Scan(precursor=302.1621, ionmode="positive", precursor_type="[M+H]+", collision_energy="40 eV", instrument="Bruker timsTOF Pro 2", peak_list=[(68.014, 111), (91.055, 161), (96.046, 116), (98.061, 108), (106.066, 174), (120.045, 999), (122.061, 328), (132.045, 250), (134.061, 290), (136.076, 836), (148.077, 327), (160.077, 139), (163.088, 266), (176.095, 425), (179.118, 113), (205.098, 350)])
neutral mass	301.1539
formula	C15H19N5O2
smiles	CCn1nncc1C(=O)N1CCN(c2ccccc2O)CC1
